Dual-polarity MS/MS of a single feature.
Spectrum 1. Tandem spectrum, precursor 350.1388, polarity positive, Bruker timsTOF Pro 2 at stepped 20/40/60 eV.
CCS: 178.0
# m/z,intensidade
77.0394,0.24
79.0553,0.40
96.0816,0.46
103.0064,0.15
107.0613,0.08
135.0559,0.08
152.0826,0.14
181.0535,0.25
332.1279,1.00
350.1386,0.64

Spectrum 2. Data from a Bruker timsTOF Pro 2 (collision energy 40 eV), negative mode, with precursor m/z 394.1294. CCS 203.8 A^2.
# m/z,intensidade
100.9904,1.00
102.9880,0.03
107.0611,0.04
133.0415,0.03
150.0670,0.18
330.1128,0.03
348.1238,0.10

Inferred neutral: 349.1315 from 350.1388 as [M+H]+, 349.1312 from 394.1294 as [M+HCOO]-
{"formula": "C16H20ClN5O2", "fragments": "from the [M+HCOO]- precursor, 348.1238 C16H19ClN5O2-, 330.1128 C16H17ClN5O-, 150.0670 C7H8N3O-, 107.0611 C6H7N2-, 100.9904 C3H2ClN2-", "name": "rac-N-[(1R,2R)-4-[(4-chloro-1H-pyrazol-1-yl)methyl]-2-hydroxycyclopentyl]-3-(pyrimidin-5-yl)propanamide", "smiles": "O=C(CCc1cncnc1)NC1CC(Cn2cc(Cl)cn2)CC1O"}
